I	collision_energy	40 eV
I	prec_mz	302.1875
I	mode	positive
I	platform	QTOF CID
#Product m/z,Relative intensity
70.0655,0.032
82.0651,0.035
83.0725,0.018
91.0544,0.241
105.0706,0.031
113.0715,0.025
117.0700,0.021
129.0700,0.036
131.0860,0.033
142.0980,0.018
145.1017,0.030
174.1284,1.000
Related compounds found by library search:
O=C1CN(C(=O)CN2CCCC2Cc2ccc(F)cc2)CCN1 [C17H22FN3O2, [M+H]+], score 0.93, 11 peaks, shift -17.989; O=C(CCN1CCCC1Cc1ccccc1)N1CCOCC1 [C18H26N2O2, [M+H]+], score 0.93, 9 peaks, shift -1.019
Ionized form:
[M+H]+
What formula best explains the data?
C17H23N3O2
Equivalents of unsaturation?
8
Which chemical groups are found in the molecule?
amide; lactam; tertiary amine; benzene ring; piperazine; pyrrolidine
Which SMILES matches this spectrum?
O=C1CN(C(=O)CN2CCCC2Cc2ccccc2)CCN1
